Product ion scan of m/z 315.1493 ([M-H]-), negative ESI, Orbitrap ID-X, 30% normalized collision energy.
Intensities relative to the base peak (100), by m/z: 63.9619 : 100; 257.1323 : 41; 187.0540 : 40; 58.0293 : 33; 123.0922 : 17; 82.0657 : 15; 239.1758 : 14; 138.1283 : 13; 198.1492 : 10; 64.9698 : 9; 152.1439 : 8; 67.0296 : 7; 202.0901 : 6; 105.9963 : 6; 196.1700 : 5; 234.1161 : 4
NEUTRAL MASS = 316.1569
PRECURSOR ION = C13H23N4O3S-
FRAGMENTS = 152.1439 C10H18N-, 138.1283 C9H16N-, 82.0657 C5H8N-, 64.9698 HO2S-, 63.9619 O2S-
FORMULA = C13H24N4O3S
GROUPS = sulfonamide
SMILES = c1c(S(=O)(=O)NC2CCOC(C(CC)CC)C2)nnn1C
